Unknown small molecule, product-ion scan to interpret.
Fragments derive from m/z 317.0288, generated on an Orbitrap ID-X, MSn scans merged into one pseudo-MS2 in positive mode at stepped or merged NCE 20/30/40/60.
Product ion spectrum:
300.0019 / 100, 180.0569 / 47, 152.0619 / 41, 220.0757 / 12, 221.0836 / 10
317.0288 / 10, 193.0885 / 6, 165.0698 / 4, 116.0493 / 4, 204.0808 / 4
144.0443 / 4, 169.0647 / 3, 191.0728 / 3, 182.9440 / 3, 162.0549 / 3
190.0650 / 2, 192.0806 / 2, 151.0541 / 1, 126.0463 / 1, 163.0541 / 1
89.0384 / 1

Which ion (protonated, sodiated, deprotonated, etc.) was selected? [M+H]+. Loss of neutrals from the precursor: H3N (ammonia) to 300.0019. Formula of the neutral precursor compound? C15H13BrN2O. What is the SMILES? c1ccc2c(c1)NC(C)(c1ccc(Br)cc1)NC2=O. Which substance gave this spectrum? 2-(4-bromophenyl)-2-methyl-2,3-dihydro-4(1H)-quinazolinone.
